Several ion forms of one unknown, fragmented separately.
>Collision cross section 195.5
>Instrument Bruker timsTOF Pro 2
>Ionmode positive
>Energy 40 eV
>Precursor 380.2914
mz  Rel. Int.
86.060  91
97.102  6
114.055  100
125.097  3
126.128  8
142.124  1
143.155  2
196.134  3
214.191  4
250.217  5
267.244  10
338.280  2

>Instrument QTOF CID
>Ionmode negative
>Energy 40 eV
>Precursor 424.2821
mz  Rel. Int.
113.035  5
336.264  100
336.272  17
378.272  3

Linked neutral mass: 379.2841 from 380.2914 as [M+H]+, 379.2839 from 424.2821 as [M+HCOO]-
FORMULA: C21H37N3O3
FRAGMENTS: from the [M+HCOO]- precursor, 336.264 C19H34N3O2-, 113.035 C4H5N2O2-
SMILES: CC(=O)N(C)CC(=O)NCC1CCC(CNC(=O)C2CCC(C)CC2)CC1
